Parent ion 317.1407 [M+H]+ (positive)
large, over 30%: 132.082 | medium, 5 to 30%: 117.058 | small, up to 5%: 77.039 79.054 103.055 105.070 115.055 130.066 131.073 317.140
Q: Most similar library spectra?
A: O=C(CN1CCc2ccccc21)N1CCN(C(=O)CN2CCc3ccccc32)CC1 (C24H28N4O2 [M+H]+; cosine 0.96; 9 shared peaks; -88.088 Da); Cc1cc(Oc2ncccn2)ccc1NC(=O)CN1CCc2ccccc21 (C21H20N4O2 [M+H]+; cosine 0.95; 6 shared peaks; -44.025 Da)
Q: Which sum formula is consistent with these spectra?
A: C19H16N4O
Q: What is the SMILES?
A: O=c1c2ccccc2nc(CN2CCc3ccccc32)n1CC#N
Q: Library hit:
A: 2-{2-[(2,3-dihydro-1H-indol-1-yl)methyl]-4-oxo-3,4-dihydroquinazolin-3-yl}acetonitrile
Q: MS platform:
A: Bruker timsTOF Pro 2
Q: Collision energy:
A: 20/40/60 eV combined
Q: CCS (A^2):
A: 176.3
